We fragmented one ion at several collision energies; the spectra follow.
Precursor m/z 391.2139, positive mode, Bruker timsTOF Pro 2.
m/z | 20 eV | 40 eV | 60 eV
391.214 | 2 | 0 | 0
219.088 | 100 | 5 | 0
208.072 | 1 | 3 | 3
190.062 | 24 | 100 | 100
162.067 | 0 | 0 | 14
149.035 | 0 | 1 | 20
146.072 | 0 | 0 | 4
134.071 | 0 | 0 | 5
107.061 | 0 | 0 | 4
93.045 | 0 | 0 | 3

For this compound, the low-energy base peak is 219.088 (C10H11N4O2+) and the high-energy base peak is 190.062 (C9H8N3O2+).
1. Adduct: [M+H]+
2. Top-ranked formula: C23H26N4O2
3. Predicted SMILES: Cn1cc(C(=O)N2CC3(CCCCC3)C2c2ccccc2)c(=O)c2cnn(C)c21
